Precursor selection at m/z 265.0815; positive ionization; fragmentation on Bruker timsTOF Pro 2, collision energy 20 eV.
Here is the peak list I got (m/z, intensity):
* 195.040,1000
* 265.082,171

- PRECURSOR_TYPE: [M+H]+
- Possible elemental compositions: C9H16ClF3O3 (+0.8 ppm), C8H8F4N6 (-1.6 ppm), C13H13FN2OS (+3.6 ppm), C12H15ClF2O2 (+5.1 ppm); 31 CHNOPSFCl formulas within 10 ppm
- Which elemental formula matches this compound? C13H13FN2OS
- Composition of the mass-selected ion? C13H14FN2OS+
- MS2 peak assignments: 195.040 C9H8FN2S+
- Write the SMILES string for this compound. c1(F)ccc(-c2csc(NC(=O)C(C)C)n2)cc1
